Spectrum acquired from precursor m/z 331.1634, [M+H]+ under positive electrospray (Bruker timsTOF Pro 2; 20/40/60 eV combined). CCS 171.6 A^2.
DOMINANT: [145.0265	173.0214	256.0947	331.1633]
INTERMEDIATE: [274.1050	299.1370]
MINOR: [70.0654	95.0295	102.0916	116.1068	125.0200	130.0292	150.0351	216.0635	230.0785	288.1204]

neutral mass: 330.1555
fragments: 299.1370 C15H18F3N2O+, 274.1050 C13H15F3NO2+, 256.0947 C13H13F3NO+, 173.0214 C8H4F3O+, 145.0265 C7H4F3+
neutral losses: CH4O (methanol) to 299.1370
formula: C16H21F3N2O2
rdbe: 6
smiles: COCCN1CCN(C(=O)c2ccccc2C(F)(F)F)CC1C
name: 1-(2-methoxyethyl)-2-methyl-4-[2-(trifluoromethyl)benzoyl]piperazine
